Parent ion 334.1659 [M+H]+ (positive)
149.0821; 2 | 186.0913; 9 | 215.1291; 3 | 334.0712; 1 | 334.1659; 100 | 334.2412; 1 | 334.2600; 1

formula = C19H19N5O
fragments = 186.0913 C12H12NO+
rdbe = 13
smiles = Cn1c(N2CCCC(c3nc4ccccc4o3)C2)nc2cccnc21
name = 2-(1-{3-methyl-3H-imidazo[4,5-b]pyridin-2-yl}piperidin-3-yl)-1,3-benzoxazole
instrument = Orbitrap ID-X
collision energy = NCE 20%
